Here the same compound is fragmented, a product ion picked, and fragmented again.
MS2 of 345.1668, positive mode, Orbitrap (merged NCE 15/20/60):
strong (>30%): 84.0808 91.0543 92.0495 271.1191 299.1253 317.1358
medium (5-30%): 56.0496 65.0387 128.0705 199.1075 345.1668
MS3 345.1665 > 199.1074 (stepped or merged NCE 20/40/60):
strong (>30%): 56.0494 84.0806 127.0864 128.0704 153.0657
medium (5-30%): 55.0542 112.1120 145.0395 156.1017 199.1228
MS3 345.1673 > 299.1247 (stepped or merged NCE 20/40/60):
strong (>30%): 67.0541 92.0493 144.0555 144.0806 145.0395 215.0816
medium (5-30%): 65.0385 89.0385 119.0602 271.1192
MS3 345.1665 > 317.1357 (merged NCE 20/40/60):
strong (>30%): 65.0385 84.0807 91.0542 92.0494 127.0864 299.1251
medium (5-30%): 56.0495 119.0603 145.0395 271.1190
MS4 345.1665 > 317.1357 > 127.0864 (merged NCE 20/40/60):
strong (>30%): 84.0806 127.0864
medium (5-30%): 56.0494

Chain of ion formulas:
C16H21N6O3+ -(C7H6N4)-> C9H15N2O3+
C16H21N6O3+ -(C2H6O)-> C14H15N6O2+
C16H21N6O3+ -(C2H4)-> C14H17N6O3+ -(C8H6N4O2)-> C6H11N2O+
- Fragmented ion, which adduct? [M+H]+
- Which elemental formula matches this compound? C16H20N6O3
- Compound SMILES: CCOC(=O)N1CCC(NC(=O)c2nnn(-c3ccccc3)n2)CC1
